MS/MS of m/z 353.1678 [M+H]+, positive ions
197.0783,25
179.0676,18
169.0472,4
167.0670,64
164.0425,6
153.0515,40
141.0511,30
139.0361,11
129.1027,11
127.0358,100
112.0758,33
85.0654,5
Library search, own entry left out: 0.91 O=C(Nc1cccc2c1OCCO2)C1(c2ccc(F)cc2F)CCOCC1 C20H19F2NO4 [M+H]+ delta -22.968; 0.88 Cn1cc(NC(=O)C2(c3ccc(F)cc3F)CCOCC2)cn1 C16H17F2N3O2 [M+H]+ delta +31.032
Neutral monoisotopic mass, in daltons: 352.1598
Which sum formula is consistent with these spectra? C18H22F2N2O3
Elemental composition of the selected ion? C18H23F2N2O3+
Fragment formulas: 197.0783 C11H11F2O+, 179.0676 C11H9F2+, 167.0670 C10H9F2+, 153.0515 C9H7F2+, 141.0511 C8H7F2+, 129.1027 C6H13N2O+, 127.0358 C7H5F2+, 112.0758 C6H10NO+
Resolved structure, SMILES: CC1NC(=O)CCC1NC(=O)C1(c2ccc(F)cc2F)CCOCC1
Which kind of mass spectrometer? Bruker timsTOF Pro 2
Energy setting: 40 eV
CCS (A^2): 176.5
